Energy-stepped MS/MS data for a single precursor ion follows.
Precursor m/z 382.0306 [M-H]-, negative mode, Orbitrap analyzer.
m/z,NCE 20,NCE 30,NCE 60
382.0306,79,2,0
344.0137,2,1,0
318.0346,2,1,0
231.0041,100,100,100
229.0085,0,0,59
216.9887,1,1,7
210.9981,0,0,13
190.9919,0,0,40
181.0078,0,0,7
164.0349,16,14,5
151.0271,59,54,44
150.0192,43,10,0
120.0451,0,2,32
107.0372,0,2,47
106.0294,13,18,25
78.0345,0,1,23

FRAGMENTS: 231.0041 C8H2F7-, 210.9981 C8HF6-, 164.0349 C8H6NO3-, 151.0271 C7H5NO3-, 150.0192 C7H4NO3-, 120.0451 C7H6NO-, 107.0372 C6H5NO-, 106.0294 C6H4NO-
FORMULA: C15H8F7NO3
SMILES: Fc1c(F)c(C(F)(F)F)c(F)c(F)c1CNc1ccc(O)c(C(=O)O)c1
NAME: Nelonemdaz
